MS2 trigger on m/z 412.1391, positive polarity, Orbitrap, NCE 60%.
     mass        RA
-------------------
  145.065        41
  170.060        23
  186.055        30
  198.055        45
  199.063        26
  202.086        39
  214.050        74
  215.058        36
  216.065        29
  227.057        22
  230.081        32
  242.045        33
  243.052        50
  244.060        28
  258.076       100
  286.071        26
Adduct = [M+H]+
Neutral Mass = 411.1318
Fragments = 258.076 C14H12NO4+; 243.052 C13H9NO4+; 214.050 C12H8NO3+
Formula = C22H21NO7
Smiles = COC(=O)c1cc(OC)c(OC)cc1NC(=O)c1ccoc1COc1ccccc1
